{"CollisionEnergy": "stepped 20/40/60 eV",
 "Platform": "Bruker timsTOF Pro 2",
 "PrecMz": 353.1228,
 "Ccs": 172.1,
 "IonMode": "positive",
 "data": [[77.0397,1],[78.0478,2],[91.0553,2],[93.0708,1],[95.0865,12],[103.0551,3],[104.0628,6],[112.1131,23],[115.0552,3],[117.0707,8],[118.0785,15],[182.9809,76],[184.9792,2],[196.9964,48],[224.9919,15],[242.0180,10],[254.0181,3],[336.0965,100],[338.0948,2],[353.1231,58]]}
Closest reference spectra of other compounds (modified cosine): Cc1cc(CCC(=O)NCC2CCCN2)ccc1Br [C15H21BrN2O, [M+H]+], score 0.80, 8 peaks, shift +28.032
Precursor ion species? [M+H]+
Give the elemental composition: C17H25BrN2O
Fragmentation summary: 336.0965 C17H23BrNO+; 242.0180 C10H13BrNO+; 224.9919 C10H10BrO+; 196.9964 C9H10Br+; 182.9809 C8H8Br+; 118.0785 C9H10+; 112.1131 C7H14N+; 95.0865 C7H11+
Identify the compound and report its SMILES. Cc1ccc(CCC(=O)NC(CN)C2CCCC2)c(Br)c1
